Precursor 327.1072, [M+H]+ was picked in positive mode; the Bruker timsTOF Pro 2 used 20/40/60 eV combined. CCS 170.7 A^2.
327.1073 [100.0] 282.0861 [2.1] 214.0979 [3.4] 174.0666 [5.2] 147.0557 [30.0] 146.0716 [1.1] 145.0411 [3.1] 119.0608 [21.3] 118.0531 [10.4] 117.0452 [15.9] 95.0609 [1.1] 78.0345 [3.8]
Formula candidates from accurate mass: C9H16F6N4S (-0.2 ppm), C14H13F3N4O2 (+2.6 ppm), C12H10N10O2 (+3.4 ppm), C12H18N6OS2 (+4.8 ppm), C13H21ClF2N2OS (-9.8 ppm); 68 CHNOPSFCl formulas within 10 ppm. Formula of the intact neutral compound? C14H13F3N4O2. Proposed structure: n12ccnc1ccc(C(=O)N1CC(C(N)=O)C(C(F)(F)F)C1)c2.
